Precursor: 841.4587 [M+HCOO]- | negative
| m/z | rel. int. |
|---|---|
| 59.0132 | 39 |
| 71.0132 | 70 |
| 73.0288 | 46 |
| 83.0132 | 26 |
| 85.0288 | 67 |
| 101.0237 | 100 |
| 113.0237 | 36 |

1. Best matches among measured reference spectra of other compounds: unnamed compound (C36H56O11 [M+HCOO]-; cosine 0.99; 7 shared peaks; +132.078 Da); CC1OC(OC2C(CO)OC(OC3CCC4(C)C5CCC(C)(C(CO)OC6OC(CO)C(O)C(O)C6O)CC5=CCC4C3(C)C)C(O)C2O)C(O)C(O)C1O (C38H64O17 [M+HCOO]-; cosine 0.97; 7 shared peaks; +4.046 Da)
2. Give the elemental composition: C42H68O14
3. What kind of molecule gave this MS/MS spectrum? Prenol lipids
4. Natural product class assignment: Terpenoids; Triterpenoids; Oleanane triterpenoids
5. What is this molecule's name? Eclalbasaponin I
6. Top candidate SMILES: CC1(C)CCC2(C(=O)OC3OC(CO)C(O)C(O)C3O)C(O)CC3(C)C(=CCC4C5(C)CCC(OC6OC(CO)C(O)C(O)C6O)C(C)(C)C5CCC43C)C2C1
7. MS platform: Orbitrap ID-X
8. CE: NCE 60%
